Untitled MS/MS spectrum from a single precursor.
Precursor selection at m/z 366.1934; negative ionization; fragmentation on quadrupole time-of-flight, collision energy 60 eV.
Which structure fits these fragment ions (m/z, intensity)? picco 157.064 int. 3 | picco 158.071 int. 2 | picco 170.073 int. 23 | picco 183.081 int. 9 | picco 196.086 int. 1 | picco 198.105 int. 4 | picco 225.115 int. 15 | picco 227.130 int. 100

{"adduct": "[M-H]-", "formula": "C20H25N5O2", "groups": "amide; lactam; benzene ring; piperidine", "smiles": "O=C1CCC(CCC(=O)N2CCC(c3nc(-c4ccccc4)n[nH]3)CC2)N1"}
